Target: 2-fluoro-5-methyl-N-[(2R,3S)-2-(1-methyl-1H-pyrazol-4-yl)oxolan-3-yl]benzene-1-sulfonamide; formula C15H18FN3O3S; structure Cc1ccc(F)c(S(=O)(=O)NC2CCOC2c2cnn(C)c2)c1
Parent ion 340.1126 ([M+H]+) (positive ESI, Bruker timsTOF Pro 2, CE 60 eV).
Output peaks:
{"mass_to_charge": [109.045,95.061,83.029,111.056,136.087,107.061,83.061,121.063,80.050,109.077,119.060,84.045,120.056,121.077,94.065,105.045,89.039,109.012,120.069,93.045],
 "int": [999,422,412,353,268,204,198,164,154,148,146,82,81,74,67,61,54,53,49,44],
 "label": ["C7H6F+","C5H7N2+","","","C7H10N3+","C6H7N2+","C4H7N2+","","C5H6N+","","C7H7N2+","C4H6NO+","C6H6N3+","C7H9N2+","","C6H5N2+","","","","C5H5N2+"]}
